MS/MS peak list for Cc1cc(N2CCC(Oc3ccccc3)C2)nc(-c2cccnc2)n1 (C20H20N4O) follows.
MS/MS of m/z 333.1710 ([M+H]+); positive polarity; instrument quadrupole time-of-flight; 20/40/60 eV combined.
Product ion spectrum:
INTENSE, >30%: 199.0985 333.1718 239.1297
MODERATE, 5-30%: 170.0719
FAINT, <5%: 212.1095 211.0986 105.0449 172.0872
CCS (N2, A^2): 187.0
